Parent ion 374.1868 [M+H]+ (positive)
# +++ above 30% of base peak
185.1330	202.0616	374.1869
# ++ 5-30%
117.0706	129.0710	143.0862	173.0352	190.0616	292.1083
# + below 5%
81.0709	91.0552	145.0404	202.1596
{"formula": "C23H23N3O2", "precursor_ion": "C23H24N3O2+", "smiles": "O=C(c1n[nH]c(=O)c2ccccc12)N1CC(c2ccccc2)C2CCCCC21", "instrument": "Bruker timsTOF Pro 2", "collision_energy": "20 eV", "ccs": "193.7"}
